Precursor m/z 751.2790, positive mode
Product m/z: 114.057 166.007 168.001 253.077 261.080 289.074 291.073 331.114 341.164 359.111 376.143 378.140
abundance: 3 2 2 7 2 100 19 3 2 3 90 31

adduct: [2M+H]+
formula: C19H22ClN3O3
groups: amide, aniline nitrogen, benzene ring, morpholine, aryl chloride
smiles: O=C(c1ccc(NCc2noc3c2CCCC3)cc1Cl)N1CCOCC1
instrument: Bruker timsTOF Pro 2
collision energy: 60 eV
ccs: 268.4
